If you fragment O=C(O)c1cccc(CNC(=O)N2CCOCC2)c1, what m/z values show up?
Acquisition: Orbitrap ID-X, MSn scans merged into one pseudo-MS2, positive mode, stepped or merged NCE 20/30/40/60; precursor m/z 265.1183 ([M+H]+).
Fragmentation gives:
88.075 = 1.00 (C4H10NO+); 265.118 = 0.40 (C13H17N2O4+); 70.065 = 0.24 (C4H8N+); 135.044 = 0.23 (C8H7O2+); 86.060 = 0.15 (C4H8NO+); 89.038 = 0.15 (C7H5+); 160.039 = 0.10 (C9H6NO2+); 70.029 = 0.09 (C3H4NO+); 44.049 = 0.07 (C2H6N+); 42.034 = 0.07 (C2H4N+); 114.055 = 0.07 (C5H8NO2+); 79.054 = 0.06 (C6H7+); 107.049 = 0.05 (C7H7O+); 95.049 = 0.05 (C6H7O+); 63.023 = 0.04; 45.033 = 0.03 (C2H5O+)
